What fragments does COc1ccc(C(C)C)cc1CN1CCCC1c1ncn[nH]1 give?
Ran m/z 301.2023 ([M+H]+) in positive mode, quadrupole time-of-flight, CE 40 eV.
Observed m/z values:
91.0550:19[C7H7+] 93.0706:8[C7H9+] 105.0704:74[C8H9+] 118.0780:9[C9H10+] 121.0653:14[C8H9O+] 131.0859:9[C10H11+] 133.1015:100[C10H13+] 163.1121:65[C11H15O+]
